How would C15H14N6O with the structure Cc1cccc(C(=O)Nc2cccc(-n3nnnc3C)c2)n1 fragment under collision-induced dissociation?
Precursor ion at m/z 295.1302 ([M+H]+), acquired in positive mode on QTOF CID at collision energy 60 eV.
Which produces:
> 30 %: 92.050 65.039
5–30 %: 90.034 115.055 104.050 77.038 131.062 127.055
≤ 5 %: 170.062 63.023 78.034 168.067 94.065 139.054 118.029 182.082
CCS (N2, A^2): 175.8
